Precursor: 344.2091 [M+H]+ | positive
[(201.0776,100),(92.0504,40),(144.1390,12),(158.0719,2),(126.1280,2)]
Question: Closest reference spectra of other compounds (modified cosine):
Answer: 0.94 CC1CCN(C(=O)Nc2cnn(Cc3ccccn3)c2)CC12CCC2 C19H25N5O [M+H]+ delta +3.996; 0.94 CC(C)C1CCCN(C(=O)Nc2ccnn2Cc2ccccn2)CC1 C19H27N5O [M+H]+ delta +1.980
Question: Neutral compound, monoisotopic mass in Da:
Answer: 343.2008
Question: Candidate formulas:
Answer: C12H31Cl2N7 (+0.1 ppm), C10H27ClFN9O (+2.1 ppm), C18H25N5O2 (+2.9 ppm), C10H29N7O4S (+4.8 ppm), C11H30FN7S2 (+8.8 ppm); 27 CHNOPSFCl formulas within 10 ppm
Question: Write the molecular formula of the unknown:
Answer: C18H25N5O2
Question: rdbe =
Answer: 9
Question: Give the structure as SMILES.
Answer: CC(CO)C1CCN(C(=O)Nc2cnn(Cc3ccccn3)c2)CC1
Question: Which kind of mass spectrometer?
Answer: Bruker timsTOF Pro 2
Question: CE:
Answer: 40 eV
Question: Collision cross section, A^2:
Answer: 190.6
